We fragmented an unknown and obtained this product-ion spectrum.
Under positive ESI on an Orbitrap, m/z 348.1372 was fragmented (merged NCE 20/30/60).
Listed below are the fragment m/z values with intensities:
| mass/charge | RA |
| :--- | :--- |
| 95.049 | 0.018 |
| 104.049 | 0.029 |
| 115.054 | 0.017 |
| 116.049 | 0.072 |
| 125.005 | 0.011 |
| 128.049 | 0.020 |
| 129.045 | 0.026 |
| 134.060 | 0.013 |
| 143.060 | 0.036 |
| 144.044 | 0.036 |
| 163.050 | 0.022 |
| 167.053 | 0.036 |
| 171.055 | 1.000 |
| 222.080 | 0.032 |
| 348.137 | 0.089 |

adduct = [M+H]+
formula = C17H21N3O3S
groups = amide; sulfone; benzene ring; pyrazole
smiles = CS(=O)(=O)C1CCCN(C(=O)c2cnn(-c3ccccc3)c2)CC1
name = 4-methanesulfonyl-1-(1-phenyl-1H-pyrazole-4-carbonyl)azepane
